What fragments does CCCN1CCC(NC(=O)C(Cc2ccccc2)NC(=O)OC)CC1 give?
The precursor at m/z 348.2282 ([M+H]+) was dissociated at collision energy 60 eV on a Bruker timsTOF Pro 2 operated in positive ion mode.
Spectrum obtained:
m/e;rel. int.
72.081;9
84.081;41
91.055;15
98.097;25
103.055;15
105.070;10
118.065;32
119.073;61
126.129;78
128.050;100
134.097;12
146.060;38
